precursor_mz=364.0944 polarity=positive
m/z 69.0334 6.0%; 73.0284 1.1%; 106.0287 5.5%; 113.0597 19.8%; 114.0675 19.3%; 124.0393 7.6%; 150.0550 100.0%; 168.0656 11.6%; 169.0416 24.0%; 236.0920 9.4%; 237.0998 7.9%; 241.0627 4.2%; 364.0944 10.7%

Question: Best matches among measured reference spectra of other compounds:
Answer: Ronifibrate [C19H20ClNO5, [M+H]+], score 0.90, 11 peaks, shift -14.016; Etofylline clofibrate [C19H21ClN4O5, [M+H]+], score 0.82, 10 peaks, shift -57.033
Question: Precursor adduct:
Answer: [M+H]+
Question: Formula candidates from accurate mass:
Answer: C18H18ClNO5 (-0.6 ppm), C13H19Cl2N5O3 (+1.7 ppm), C20H17N3S2 (+2.0 ppm), C10H15FN7O5P (+4.1 ppm); 57 CHNOPSFCl formulas within 5 ppm
Question: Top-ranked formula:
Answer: C18H18ClNO5
Question: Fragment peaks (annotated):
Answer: 169.0416 C9H10ClO+; 168.0656 C8H10NO3+; 150.0550 C8H8NO2+; 114.0675 C6H10O2+; 113.0597 C6H9O2+
Question: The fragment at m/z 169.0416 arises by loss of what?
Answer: C9H9NO4
Question: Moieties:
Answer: ester, benzene ring, pyridine, aryl chloride
Question: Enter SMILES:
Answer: CC(C)(Oc1ccc(Cl)cc1)C(=O)OCCOC(=O)c1cccnc1
Question: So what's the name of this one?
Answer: Etofibrate
Question: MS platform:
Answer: Orbitrap ID-X
Question: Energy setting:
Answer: NCE 20
